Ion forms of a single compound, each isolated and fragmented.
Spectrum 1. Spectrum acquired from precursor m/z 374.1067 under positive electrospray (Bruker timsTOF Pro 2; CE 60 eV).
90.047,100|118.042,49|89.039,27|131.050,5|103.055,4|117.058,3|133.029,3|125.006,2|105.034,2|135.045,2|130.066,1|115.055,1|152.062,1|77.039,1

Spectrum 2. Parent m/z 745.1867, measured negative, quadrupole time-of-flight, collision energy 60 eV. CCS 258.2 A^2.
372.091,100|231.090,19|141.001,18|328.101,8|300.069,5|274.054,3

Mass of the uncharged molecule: 373.0994 from 374.1067 as [M+H]+; 373.0970 from 745.1867 as [2M-H]-.
Question: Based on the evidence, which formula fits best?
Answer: C19H19NO5S
Question: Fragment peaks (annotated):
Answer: from the [2M-H]- precursor, 372.091 C19H18NO5S-; 328.101 C18H18NO3S-; 300.069 C16H14NO3S-; 274.054 C14H12NO3S-; 141.001 C6H5O2S-
Question: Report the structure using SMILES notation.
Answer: O=C(NC1CC(C(=O)O)C1)c1cccc(CS(=O)(=O)c2ccccc2)c1
Question: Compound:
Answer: (1s,3s)-3-{3-[(benzenesulfonyl)methyl]benzamido}cyclobutane-1-carboxylic acid
